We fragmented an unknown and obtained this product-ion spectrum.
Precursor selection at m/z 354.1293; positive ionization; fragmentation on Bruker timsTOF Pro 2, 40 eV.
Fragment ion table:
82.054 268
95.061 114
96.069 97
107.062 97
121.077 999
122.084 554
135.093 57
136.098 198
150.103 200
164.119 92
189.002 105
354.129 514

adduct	[M+H]+
precursor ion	C16H21FN3O3S+
fragments	189.002 C7H6FO3S+; 122.084 C7H10N2+; 96.069 C5H8N2+; 82.054 C4H6N2+
formula	C16H20FN3O3S
groups	methoxy, sulfonamide, benzene ring, imidazole, aryl fluoride
smiles	c1cn2c(n1)CCC(CN(C)S(=O)(=O)c1ccc(OC)c(F)c1)C2
